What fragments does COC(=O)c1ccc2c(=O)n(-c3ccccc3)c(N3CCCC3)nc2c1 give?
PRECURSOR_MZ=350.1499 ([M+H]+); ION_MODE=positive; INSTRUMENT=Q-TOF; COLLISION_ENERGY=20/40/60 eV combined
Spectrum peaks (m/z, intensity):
[[120.045]=8|[131.061]=3|[173.108]=3|[192.069]=7 <C13H8N2+>|[219.057]=7 <C14H7N2O+>|[220.064]=7 <C14H8N2O+>|[247.051]=3 <C15H7N2O2+>|[279.078]=70 <C16H11N2O3+>|[308.104]=3 <C17H14N3O3+>|[350.152]=100 <C20H20N3O3+>]
